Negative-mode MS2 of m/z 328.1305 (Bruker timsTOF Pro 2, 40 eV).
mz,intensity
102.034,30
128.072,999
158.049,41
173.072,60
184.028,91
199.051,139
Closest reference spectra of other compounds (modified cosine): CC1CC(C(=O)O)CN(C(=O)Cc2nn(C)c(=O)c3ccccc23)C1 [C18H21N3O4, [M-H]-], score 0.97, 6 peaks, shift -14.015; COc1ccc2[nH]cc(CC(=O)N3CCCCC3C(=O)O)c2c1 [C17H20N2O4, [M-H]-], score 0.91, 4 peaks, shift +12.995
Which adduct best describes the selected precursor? [M-H]-
Neutral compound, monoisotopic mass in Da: 329.1376
Determine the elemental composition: C17H19N3O4
Compound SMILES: Cn1nc(CC(=O)N2CCC(C)(C(=O)O)C2)c2ccccc2c1=O
Structure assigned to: 3-methyl-1-[2-(3-methyl-4-oxo-3,4-dihydrophthalazin-1-yl)acetyl]pyrrolidine-3-carboxylic acid
